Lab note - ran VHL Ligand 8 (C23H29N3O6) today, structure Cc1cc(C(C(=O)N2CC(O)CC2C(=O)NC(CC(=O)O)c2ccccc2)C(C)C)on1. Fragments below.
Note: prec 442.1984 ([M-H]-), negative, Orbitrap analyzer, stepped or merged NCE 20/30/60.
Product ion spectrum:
- above 30% of base peak: 277.1181 442.1966
- 5-30%: 72.0451 84.0087 95.0373 111.0561 127.0510 129.0666 155.0459
- below 5%: 41.9981 59.0134 70.0294 138.0921 147.0449
